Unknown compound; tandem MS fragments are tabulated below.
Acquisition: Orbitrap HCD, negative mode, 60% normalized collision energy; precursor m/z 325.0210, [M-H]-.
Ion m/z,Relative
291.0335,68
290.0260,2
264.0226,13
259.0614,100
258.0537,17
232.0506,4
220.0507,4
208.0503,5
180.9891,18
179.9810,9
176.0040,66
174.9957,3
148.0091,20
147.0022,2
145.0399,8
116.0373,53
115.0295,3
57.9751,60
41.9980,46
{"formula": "C15H10N4OS2", "smiles": "O=c1nc(SCc2cccc3nsnc23)[nH]c2ccccc12"}
